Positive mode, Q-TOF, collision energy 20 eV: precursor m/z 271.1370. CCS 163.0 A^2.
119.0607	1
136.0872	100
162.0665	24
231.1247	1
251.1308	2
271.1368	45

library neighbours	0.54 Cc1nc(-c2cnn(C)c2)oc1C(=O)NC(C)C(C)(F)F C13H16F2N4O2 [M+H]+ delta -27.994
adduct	[M+H]+
formula	C12H16F2N4O
fragments	162.0665 C8H8N3O+, 136.0872 C7H10N3+
rdbe	6
smiles	CC(NC(=O)Nc1ccc(C2CC2)nn1)C(C)(F)F
name	1-(6-cyclopropylpyridazin-3-yl)-3-(3,3-difluorobutan-2-yl)urea
